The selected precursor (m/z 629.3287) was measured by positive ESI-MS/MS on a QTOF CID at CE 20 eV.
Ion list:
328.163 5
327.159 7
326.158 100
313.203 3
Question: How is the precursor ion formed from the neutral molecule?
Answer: [2M+Na]+
Question: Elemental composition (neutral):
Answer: C15H21N5O2
Question: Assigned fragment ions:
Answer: 326.158 C15H21N5NaO2+
